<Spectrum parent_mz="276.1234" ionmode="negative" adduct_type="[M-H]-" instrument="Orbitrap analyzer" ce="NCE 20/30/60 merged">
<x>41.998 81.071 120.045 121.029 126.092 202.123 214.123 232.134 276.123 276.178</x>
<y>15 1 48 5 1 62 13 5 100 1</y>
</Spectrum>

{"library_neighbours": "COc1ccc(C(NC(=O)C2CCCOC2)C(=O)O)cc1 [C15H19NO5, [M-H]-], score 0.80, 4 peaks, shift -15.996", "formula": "C15H19NO4", "precursor_ion": "C15H18NO4-", "fragments": "232.134 C14H18NO2-; 214.123 C14H16NO-; 202.123 C13H16NO-; 121.029 C7H5O2-; 120.045 C7H6NO-; 41.998 CNO-", "rdbe": "7", "smiles": "O=C(O)c1ccc(C(=O)N2CCCC2CCCO)cc1"}
